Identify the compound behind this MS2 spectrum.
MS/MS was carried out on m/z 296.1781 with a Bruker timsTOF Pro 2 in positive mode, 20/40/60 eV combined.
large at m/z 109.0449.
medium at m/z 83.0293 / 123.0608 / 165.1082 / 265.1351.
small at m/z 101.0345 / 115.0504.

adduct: [M+H]+
neutral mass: 295.1696
fragments: 265.1351 C14H18FN2O2+; 165.1082 C11H14F+; 123.0608 C8H8F+; 115.0504 C4H7N2O2+; 109.0449 C7H6F+; 101.0345 C3H5N2O2+
formula: C15H22FN3O2
rdbe: 6
smiles: CNC(=O)NC(=O)CNC(Cc1ccc(F)cc1)C(C)C
